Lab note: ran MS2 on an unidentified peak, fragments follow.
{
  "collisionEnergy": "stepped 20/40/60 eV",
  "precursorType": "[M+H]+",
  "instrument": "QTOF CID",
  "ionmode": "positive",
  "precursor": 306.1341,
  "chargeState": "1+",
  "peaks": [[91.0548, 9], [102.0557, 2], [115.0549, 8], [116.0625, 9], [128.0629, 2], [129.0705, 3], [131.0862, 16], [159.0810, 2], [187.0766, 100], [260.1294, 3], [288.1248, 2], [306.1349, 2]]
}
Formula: C16H19NO5
Smiles: c1(C(=O)NC(C(=O)O)C(C)O)oc2c(C)ccc(C)c2c1C
